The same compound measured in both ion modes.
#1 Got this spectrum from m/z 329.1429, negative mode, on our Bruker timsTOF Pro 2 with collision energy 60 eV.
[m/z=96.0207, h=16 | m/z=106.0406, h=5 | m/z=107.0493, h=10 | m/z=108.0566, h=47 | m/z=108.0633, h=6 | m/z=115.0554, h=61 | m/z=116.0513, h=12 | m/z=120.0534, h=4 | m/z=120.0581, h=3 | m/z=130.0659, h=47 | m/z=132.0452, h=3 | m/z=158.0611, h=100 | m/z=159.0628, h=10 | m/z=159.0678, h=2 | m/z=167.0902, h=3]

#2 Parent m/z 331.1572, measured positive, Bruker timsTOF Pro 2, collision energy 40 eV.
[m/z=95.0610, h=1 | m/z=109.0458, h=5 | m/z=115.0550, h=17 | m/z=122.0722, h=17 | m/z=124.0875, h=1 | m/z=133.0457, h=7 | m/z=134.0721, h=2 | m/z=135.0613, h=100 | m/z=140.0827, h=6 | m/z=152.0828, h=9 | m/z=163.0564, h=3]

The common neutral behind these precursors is 330.1502 from 329.1429 as [M-H]-, 330.1499 from 331.1572 as [M+H]+.
Q: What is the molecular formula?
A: C17H19FN4O2
Q: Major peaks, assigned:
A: from the [M-H]- precursor, 158.0611 C10H8NO-, 130.0659 C9H8N-, 115.0554 C9H7-, 108.0566 C5H6N3-, 96.0207 C3H2N3O-
Q: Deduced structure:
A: O=C(NCC1CCOC1c1ncn[nH]1)C1(c2ccccc2F)CC1
